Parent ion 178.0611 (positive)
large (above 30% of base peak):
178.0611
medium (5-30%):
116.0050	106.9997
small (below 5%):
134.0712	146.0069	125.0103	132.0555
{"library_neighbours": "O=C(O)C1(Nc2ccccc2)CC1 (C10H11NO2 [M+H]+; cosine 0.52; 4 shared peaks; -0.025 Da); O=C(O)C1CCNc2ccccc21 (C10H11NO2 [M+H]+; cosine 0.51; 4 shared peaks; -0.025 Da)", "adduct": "[M+H]+", "candidate_formulas": "C8H7N3O2 (0.0 ppm)", "formula": "C8H7N3O2", "precursor_ion": "C8H8N3O2+", "smiles": "Cc1nc2ncccn2c1C(=O)O", "name": "2-methylimidazo[1,2-a]pyrimidine-3-carboxylic acid", "instrument": "Orbitrap ID-X", "collision_energy": "20% (normalized)"}
